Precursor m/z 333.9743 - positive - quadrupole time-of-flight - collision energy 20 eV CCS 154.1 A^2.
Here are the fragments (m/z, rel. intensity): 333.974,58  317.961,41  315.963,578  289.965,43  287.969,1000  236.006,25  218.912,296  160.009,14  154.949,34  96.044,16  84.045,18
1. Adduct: [M+H]+
2. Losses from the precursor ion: H2O (water) to 315.963; CH2O2 (formic acid (or H2O + CO)) to 287.969
3. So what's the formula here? C11H12BrNO4S
4. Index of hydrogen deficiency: 6
5. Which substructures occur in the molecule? carboxylic acid, sulfonamide, benzene ring, pyrrolidine, aryl bromide
6. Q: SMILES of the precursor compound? O=C(O)C1CCN(S(=O)(=O)c2ccccc2Br)C1
